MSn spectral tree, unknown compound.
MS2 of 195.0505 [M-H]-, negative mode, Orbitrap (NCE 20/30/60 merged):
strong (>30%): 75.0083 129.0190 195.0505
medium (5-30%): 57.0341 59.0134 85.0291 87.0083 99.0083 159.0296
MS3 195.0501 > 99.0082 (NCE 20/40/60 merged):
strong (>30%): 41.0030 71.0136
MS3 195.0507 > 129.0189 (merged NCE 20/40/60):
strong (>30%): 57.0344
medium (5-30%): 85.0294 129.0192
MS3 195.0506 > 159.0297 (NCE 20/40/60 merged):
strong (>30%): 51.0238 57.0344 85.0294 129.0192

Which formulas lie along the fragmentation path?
C6H11O7- -(C2H8O4)-> C4H3O3-
C6H11O7- -(CH6O3)-> C5H5O4-
C6H11O7- -(H4O2)-> C6H7O5-
formula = C6H12O7
class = Organic oxygen compounds > Organooxygen compounds > Carbohydrates and carbohydrate conjugates
np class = Carbohydrates > Saccharides > Monosaccharides
smiles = O=C(O)C(O)C(O)C(O)C(O)CO
name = gluconic acid
reported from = Escherichia coli, Arabidopsis thaliana and 6 more
